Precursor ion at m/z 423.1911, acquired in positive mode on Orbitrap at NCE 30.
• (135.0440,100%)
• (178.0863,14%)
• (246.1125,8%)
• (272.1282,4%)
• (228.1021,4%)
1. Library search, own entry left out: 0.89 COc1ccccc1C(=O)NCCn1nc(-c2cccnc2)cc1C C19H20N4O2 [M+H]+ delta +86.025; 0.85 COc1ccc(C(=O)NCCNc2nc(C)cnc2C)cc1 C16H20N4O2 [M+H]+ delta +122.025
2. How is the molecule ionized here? [M+H]+
3. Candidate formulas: C27H31ClS (+0.8 ppm), C24H26N2O5 (-0.8 ppm), C30H24F2 (-1.9 ppm), C17H32ClN4O4P (-2.7 ppm), C21H27FN2O6 (-3.5 ppm); 74 CHNOPSFCl formulas within 5 ppm
4. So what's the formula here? C24H26N2O5
5. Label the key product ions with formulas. 272.1282 C16H18NO3+, 246.1125 C14H16NO3+, 228.1021 C14H14NO2+, 178.0863 C10H12NO2+, 135.0440 C8H7O2+
6. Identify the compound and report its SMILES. COc1ccc(C(=O)N2CCn3cccc3C2c2cc(OC)c(OC)c(OC)c2)cc1
